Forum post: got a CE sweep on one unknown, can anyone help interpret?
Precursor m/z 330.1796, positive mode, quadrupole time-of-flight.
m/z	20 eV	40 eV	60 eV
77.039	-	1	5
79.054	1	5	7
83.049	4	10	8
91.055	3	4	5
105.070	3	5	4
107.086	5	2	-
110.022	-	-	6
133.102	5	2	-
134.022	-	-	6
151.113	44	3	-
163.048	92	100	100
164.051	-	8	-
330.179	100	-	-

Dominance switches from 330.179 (C16H23F3N3O+) to 163.048 (C6H6F3N2+) across the collision energy range.
Q: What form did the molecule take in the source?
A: [M+H]+
Q: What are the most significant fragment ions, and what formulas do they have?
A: 163.048 C6H6F3N2+, 151.113 C10H15O+, 83.049 C5H7O+
Q: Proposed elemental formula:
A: C16H22F3N3O
Q: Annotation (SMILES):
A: Cn1cc(CNC2C3CCOC3C23CCCC3)c(C(F)(F)F)n1
